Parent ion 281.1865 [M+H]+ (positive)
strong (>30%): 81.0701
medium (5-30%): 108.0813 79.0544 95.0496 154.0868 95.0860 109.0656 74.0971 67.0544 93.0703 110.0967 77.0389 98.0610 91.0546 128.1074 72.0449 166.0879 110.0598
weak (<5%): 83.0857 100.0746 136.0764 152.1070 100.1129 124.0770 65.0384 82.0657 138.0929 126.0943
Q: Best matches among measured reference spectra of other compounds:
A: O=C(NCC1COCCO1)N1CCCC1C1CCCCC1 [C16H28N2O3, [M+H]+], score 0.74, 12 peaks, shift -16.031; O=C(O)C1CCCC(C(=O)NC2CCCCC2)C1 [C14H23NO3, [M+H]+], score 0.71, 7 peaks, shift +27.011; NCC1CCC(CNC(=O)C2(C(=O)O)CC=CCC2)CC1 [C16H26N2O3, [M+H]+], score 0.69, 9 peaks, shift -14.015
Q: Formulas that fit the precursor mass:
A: C8H24N8OS (-0.6 ppm), C15H24N2O3 (+1.9 ppm), C12H25FN2O4 (-2.2 ppm), C9H25N6O2P (+5.6 ppm), C13H21FN6 (-7.0 ppm); 12 CHNOPSFCl formulas within 10 ppm
Q: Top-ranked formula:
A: C15H24N2O3
Q: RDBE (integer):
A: 5
Q: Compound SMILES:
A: CCN(CC)C(=O)CCN1C(=O)C2CCCCC2C1=O
Q: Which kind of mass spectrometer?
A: Bruker timsTOF Pro 2
Q: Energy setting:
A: 60 eV
Q: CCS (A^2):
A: 167.2
